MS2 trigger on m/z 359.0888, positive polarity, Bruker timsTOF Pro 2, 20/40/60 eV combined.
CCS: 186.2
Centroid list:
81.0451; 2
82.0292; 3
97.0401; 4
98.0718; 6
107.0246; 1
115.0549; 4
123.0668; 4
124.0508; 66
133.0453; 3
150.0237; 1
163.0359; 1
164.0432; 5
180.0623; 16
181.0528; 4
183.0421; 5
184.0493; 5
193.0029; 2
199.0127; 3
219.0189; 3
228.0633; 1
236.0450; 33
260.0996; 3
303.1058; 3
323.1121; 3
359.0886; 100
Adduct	[M+H]+
Formula	C15H14ClF3N4O
Smiles	Cn1ncc(C(=O)NC2(c3cc(C(F)(F)F)ccc3Cl)CC2)c1N
Name	5-amino-N-{1-[2-chloro-5-(trifluoromethyl)phenyl]cyclopropyl}-1-methyl-1H-pyrazole-4-carboxamide
